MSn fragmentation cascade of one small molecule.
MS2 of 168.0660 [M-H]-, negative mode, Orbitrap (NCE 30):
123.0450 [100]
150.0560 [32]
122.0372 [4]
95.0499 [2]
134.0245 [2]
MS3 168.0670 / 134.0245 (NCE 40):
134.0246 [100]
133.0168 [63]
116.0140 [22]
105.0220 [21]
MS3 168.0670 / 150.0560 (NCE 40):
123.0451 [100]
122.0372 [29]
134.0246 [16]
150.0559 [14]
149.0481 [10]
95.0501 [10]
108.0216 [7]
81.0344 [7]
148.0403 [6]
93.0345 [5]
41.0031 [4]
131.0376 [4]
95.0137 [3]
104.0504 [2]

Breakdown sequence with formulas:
C8H10NO3-, minus CH6O gives C7H4NO2-
C8H10NO3-, minus H2O gives C8H8NO2-
Best-fit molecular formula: C8H11NO3. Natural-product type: Alkaloids; Tyrosine alkaloids; Phenylethylamines. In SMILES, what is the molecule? NCC(O)c1ccc(O)c(O)c1. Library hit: norepinephrine. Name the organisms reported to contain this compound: Vicia faba, Portulaca oleracea, Homo sapiens and others.
